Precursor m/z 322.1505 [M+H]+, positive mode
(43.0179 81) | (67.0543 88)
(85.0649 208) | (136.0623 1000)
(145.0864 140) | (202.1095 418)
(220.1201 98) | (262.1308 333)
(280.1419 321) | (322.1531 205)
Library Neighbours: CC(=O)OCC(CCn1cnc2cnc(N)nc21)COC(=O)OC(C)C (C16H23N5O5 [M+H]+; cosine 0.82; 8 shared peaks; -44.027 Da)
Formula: C14H19N5O4
Neutral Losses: C2H4O2 (acetic acid) to 262.1308
Rdbe: 8
Class: Imidazopyrimidines / Purines and purine derivatives
Smiles: c1nc2cnc(N)nc2n1CCC(COC(C)=O)COC(C)=O
Name: famciclovir
Instrument: Orbitrap ID-X
Collision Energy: NCE 30%
